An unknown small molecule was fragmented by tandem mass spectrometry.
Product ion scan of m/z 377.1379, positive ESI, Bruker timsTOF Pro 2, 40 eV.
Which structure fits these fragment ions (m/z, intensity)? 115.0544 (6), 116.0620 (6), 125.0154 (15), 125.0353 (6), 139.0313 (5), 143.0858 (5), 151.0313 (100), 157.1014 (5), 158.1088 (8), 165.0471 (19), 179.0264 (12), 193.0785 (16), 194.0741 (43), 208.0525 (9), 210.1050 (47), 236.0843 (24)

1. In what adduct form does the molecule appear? [M+H]+
2. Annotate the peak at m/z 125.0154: C7H6Cl+
3. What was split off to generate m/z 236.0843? C5H7N3O2
4. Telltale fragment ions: 125.0154 = chlorobenzyl
5. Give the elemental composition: C18H21ClN4O3
6. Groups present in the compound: amide, urea, benzene ring, piperidine, aryl chloride
7. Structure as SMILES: CC1(c2ccc(Cl)cc2)CCN(C(=O)NCc2cc(C(N)=O)no2)CC1
